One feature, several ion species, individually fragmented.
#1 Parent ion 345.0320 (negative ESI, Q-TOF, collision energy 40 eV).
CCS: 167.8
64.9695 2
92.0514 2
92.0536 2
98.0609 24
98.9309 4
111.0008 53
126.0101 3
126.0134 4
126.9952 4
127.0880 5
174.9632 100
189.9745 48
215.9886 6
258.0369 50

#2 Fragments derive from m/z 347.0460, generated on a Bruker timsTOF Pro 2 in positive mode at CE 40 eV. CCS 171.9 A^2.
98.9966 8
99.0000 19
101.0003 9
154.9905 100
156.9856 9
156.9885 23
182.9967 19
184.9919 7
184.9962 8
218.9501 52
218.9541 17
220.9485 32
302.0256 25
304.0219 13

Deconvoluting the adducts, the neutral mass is 346.0393 from 345.0320 as [M-H]-, 346.0387 from 347.0460 as [M+H]+.
1. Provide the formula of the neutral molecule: C13H15ClN2O5S
2. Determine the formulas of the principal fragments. from the [M+H]+ precursor, 302.0256 C12H13ClNO4S+; 218.9501 C7H4ClO4S+
3. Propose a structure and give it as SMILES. NC(=O)C1CCCN(S(=O)(=O)c2ccc(C(=O)O)cc2Cl)C1
